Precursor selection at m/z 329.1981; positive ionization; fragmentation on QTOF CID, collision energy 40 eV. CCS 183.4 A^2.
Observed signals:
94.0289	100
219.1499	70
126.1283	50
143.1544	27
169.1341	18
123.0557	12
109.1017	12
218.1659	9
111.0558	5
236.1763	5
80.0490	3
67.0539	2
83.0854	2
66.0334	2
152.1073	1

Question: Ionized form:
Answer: [M+H]+
Question: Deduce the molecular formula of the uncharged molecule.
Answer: C18H24N4O2
Question: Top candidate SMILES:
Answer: O=C(NCC(NC(=O)c1ccc[nH]1)C1CCCCC1)c1ccc[nH]1
